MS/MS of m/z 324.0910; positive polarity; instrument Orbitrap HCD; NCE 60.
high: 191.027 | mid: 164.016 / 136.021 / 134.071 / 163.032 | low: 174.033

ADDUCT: [M+H]+
FORMULA: C16H13N5OS
GROUPS: amide, benzene ring, imidazole, thiazole
NAME: 2-methyl-N-(4-methyl-1,3-benzothiazol-2-yl)imidazo[1,2-b]pyridazine-6-carboxamide
SMILES: s1c(NC(=O)c2ccc3nc(C)cn3n2)nc2c(C)cccc12
